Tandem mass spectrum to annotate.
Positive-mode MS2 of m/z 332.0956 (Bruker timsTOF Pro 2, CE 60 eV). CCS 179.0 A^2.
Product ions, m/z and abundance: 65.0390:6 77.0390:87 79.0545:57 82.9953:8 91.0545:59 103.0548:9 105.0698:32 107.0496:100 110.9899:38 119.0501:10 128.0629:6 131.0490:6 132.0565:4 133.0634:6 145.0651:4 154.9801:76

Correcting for [M+H]+, the parent compound comes out at 332.0956 - 1.0073 = 331.0883 Da.
Of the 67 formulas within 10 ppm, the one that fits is C17H17NO4S (+1.5 ppm, RDBE 10).
Assign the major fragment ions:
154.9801 C6H3O3S+, loss of C11H15NO
110.9899 C5H3OS+, loss of C12H15NO3
107.0496 C7H7O+, loss of C10H11NO3S
105.0698 C8H9+, loss of C9H9NO4S
91.0545 C7H7+, loss of C10H11NO4S; benzyl/tropylium
79.0545 C6H7+, loss of C11H11NO4S
77.0390 C6H5+, loss of C11H13NO4S; phenyl
Fragment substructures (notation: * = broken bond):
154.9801 *C(=O)c1ccc(C(=O)O)s1
107.0496 *Cc1ccccc1O*
91.0545 *Cc1ccccc1*
79.0545 *c1ccccc1*
The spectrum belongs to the C17H17NO4S compound O=C(O)c1ccc(C(=O)NCc2ccccc2OC2CCC2)s1.
